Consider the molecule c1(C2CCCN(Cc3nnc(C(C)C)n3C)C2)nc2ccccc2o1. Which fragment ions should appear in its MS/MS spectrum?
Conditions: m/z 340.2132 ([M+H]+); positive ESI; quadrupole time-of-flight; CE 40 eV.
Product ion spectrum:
INTENSE, over 30%: 146.061 [C9H8NO+] 215.118 [C13H15N2O+] | MODERATE, 5 to 30%: 96.081 [C6H10N+] 126.103 [C6H12N3+] 172.076 [C11H10NO+] 186.092 [C12H12NO+]
CCS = 184.3
